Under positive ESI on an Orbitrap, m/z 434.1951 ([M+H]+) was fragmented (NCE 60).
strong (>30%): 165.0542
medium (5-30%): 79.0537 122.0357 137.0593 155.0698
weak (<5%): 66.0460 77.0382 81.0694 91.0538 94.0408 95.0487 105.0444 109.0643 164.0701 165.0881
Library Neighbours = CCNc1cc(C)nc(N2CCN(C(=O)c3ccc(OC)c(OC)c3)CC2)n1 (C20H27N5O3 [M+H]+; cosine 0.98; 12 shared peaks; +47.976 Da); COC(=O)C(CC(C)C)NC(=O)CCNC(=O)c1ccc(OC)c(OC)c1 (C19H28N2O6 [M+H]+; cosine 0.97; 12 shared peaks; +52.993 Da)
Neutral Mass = 433.1889
Formula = C26H27NO5
Fragments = 165.0542 C9H9O3+, 137.0593 C8H9O2+, 79.0537 C6H7+
Diagnostic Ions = 91.0538 = benzyl/tropylium
Smiles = COc1ccc(C(=O)N2CCc3cc(OC)c(OC)cc3C2c2ccccc2)cc1OC
